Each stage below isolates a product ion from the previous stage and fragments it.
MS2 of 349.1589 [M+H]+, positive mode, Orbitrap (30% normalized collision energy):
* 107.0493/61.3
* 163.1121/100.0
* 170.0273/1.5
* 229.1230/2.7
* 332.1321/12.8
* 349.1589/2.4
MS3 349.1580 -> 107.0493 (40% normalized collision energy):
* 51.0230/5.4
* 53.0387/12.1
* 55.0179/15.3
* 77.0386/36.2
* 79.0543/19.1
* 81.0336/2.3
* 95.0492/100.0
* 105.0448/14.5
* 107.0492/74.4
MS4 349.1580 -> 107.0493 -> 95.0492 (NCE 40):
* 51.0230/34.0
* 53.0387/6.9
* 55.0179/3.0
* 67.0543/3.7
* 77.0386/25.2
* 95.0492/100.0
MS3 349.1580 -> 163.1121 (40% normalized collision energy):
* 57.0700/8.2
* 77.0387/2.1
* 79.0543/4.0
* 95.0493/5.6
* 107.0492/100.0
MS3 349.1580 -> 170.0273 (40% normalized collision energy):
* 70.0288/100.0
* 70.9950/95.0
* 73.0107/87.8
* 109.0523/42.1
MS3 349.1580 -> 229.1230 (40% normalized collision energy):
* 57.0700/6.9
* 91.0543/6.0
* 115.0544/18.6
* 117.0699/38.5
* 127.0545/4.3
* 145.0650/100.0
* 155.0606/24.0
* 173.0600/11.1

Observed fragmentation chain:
C18H25N2O3S+ -(C11H18N2O2S)-> C7H7O+ -(C)-> C6H7O+
C18H25N2O3S+ -(C7H10N2O2S)-> C11H15O+
C18H25N2O3S+ -(C11H17NO)-> C7H8NO2S+
C18H25N2O3S+ -(C3H8N2OS)-> C15H17O2+
1. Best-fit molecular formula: C18H24N2O3S
2. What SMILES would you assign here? CCCCOc1ccc(CCC=C2SC(=O)N(CCN)C2=O)cc1
